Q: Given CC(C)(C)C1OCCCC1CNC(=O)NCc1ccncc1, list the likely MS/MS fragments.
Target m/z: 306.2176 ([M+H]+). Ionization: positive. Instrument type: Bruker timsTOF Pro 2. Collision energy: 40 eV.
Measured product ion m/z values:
strong (>30%): 135.056 [C7H7N2O+]
medium (5-30%): 80.050 [C5H6N+] 93.058 [C6H7N+] 107.061 [C6H7N2+]
weak (<5%): 81.070 [C6H9+] 92.050 [C6H6N+] 109.076 [C6H9N2+] 152.082 [C7H10N3O+]
CCS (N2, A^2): 186.3
